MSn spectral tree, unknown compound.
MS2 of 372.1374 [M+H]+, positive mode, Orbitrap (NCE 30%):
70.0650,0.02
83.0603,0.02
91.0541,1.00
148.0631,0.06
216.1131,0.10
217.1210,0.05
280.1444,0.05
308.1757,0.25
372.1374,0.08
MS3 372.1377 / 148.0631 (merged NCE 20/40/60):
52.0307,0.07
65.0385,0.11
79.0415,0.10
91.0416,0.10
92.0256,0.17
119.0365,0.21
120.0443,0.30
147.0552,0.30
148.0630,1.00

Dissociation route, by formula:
C19H22N3O3S+, minus C11H14NO2S gives C8H8N2O+
Q: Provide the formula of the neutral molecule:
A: C19H21N3O3S
Q: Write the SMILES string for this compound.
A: CN(C1CCN(c2nc3ccccc3o2)C1)S(=O)(=O)Cc1ccccc1
